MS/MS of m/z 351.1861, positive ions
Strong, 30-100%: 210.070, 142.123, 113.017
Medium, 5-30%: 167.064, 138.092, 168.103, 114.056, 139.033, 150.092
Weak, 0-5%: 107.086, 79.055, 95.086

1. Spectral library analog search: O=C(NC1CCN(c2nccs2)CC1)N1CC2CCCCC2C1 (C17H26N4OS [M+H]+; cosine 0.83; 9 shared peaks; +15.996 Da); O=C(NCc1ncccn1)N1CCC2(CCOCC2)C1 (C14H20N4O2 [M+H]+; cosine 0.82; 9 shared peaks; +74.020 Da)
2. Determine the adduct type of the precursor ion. [M+H]+
3. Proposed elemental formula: C17H26N4O2S
4. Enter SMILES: O=C(NC1CCN(c2nccs2)CC1)N1CCC2(CCCOC2)C1
5. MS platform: Bruker timsTOF Pro 2
6. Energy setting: 40 eV
